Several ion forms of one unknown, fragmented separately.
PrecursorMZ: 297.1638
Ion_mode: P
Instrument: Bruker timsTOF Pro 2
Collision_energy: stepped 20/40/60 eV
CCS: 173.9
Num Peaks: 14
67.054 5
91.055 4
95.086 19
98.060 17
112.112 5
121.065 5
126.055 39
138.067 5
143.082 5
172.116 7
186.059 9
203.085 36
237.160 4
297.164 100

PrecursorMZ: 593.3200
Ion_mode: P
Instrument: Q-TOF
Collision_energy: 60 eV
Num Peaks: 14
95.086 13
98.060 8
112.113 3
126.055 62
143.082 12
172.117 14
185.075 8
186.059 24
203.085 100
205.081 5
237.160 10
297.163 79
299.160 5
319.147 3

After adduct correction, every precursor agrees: 296.1565 from 297.1638 as [M+H]+, 296.1564 from 593.3200 as [2M+H]+.
FORMULA: C15H24N2O2S
FRAGMENTS: from the [2M+H]+ precursor, 297.163 C15H25N2O2S+, 203.085 C8H15N2O2S+, 186.059 C8H12NO2S+, 172.117 C9H18NS+, 126.055 C6H8NO2+
SMILES: O=C1CC(C(=O)N2CCSC3(CCCCC3)C2)CCN1
